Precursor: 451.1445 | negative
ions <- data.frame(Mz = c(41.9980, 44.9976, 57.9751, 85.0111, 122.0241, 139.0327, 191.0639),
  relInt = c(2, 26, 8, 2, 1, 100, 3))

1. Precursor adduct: [M+HCOO]-
2. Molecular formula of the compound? C22H22N4O2S
3. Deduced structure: Cc1cc(C)nc(SCc2ccc(C(=O)NCCc3c[nH]c4ccccc34)o2)n1
4. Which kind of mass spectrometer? Orbitrap ID-X
5. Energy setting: NCE 60
